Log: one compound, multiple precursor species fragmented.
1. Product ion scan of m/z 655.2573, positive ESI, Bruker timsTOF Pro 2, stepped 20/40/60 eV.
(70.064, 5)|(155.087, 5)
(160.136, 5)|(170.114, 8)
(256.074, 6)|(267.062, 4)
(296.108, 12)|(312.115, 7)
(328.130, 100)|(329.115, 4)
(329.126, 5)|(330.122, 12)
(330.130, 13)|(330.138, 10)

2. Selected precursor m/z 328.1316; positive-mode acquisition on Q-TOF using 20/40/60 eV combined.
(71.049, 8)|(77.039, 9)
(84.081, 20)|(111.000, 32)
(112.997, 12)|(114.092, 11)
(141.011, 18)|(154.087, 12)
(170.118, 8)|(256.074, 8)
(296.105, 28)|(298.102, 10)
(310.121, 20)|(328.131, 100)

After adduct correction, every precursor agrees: 327.1250 from 655.2573 as [2M+H]+, 327.1243 from 328.1316 as [M+H]+.
{"formula": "C16H22ClNO4", "fragments": "from the [M+H]+ precursor, 310.121 C16H21ClNO3+, 296.105 C15H19ClNO3+, 141.011 C7H6ClO+, 111.000 C6H4Cl+, 84.081 C5H10N+", "smiles": "COCC1CN(C(=O)COc2cccc(Cl)c2)CC(C)(C)O1"}
